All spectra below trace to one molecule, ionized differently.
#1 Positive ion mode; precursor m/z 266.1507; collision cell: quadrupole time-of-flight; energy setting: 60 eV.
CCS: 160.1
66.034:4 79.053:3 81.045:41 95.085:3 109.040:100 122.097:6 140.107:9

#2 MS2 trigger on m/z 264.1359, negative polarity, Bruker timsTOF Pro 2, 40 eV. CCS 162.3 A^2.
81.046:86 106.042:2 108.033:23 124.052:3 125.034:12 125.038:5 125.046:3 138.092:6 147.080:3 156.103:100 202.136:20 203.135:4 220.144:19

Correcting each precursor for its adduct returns 265.1434 from 266.1507 as [M+H]+; 265.1432 from 264.1359 as [M-H]-.
Formula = C13H19N3O3
Fragments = from the [M-H]- precursor, 220.144 C12H18N3O-; 156.103 C8H14NO2-; 138.092 C8H12NO-; 108.033 C5H4N2O-; 81.046 C4H5N2-
Smiles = Cc1nc(C(=O)N2CCCCC2CCC(=O)O)c[nH]1
